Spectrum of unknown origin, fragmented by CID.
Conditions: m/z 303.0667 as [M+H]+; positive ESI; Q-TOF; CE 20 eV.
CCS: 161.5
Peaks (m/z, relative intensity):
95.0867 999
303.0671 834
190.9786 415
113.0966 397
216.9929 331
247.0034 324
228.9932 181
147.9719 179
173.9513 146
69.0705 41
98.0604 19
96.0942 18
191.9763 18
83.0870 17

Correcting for [M+H]+, the parent compound comes out at 303.0667 - 1.0073 = 302.0594 Da.
Candidate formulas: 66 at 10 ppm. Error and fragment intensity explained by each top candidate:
C10H19ClO6S +1.1 ppm, 55%
C13H16Cl2N2O2 +1.8 ppm, 66%
C12H16ClN2O3P +2.4 ppm, 66%
C11H12ClFN4O3 +4.1 ppm, 61%
C10H12FN4O4P +4.6 ppm, 66%
Candidate C13H16Cl2N2O2 preferred (+1.8 ppm, RDBE 6); candidates such as C12H16ClN2O3P achieve the same coverage only with more heteroatom kinds.
Going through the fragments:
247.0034 C9H9Cl2N2O2+, loss of C4H8
216.9929 C8H7Cl2N2O+, loss of C5H10O
190.9786 C6H5Cl2N2O+, loss of C7H12O
113.0966 C7H13O+, loss of C6H4Cl2N2O
95.0867 C7H11+, loss of C6H6Cl2N2O2
Here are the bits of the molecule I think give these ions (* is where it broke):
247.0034 *OCCC(*)NC(=O)c1c(Cl)cncc1Cl
190.9786 *NC(=O)c1c(Cl)cncc1Cl
113.0966 *C1CCOC(C)(C)C1
So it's CC1(C)CC(NC(=O)c2c(Cl)cncc2Cl)CCO1, which fits C13H16Cl2N2O2.
